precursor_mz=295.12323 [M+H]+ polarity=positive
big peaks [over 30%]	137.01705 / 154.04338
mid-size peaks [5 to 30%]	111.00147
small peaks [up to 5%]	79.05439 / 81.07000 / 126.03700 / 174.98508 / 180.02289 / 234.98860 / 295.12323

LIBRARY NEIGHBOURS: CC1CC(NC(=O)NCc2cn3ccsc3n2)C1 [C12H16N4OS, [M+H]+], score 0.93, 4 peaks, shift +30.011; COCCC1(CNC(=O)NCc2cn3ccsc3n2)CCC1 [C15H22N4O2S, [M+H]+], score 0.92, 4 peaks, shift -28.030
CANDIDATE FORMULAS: C14H24Cl2O2 (+2.1 ppm), C13H24ClO3P (+2.7 ppm), C13H18N4O2S (+3.1 ppm), C12H20ClF5 (-4.8 ppm); 16 CHNOPSFCl formulas within 5 ppm
FORMULA: C13H18N4O2S
PRECURSOR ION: C13H19N4O2S+
SMILES: O=C(NCc1cn2ccsc2n1)NC1CCC(O)CC1
INSTRUMENT: Orbitrap ID-X
COLLISION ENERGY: merged NCE 20/30/60
